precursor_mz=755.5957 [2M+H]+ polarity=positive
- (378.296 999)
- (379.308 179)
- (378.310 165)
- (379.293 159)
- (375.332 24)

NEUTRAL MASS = 377.2930
FORMULA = C23H39NO3
RDBE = 5
INSTRUMENT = Bruker timsTOF Pro 2
COLLISION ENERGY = 20 eV
